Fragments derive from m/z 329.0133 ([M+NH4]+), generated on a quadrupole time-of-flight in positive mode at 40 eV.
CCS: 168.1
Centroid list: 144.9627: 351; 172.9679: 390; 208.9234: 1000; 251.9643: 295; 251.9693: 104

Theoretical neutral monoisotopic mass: 310.9786. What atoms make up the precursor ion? C10H15Cl2N2O4S+. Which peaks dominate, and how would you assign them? 251.9643 C8H8Cl2NO2S+, 208.9234 C6H3Cl2O2S+. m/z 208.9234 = C6H3Cl2O2S+. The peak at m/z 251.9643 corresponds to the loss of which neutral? C2H7NO2. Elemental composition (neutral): C10H11Cl2NO4S. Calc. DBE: 5. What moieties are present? carboxylic acid; sulfonamide; benzene ring; aryl chloride. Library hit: (3R)-3-(2,3-dichlorobenzenesulfonamido)butanoic acid. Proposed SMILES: CC(CC(=O)O)NS(=O)(=O)c1cccc(Cl)c1Cl.
